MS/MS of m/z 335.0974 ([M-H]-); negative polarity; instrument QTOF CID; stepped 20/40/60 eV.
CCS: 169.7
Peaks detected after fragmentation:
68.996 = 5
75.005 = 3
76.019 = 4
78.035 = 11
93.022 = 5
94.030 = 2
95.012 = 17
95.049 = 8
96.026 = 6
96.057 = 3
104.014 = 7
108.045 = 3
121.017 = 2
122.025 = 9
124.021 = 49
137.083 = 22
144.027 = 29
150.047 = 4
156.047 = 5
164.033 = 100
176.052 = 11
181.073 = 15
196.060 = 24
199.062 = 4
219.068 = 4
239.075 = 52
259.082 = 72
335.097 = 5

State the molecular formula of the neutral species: C12H15F3N4O4. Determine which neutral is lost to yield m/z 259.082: C2H4O3. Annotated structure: COC(CC(=O)N1Cc2nnc(C)n2CC1C(=O)O)C(F)(F)F.
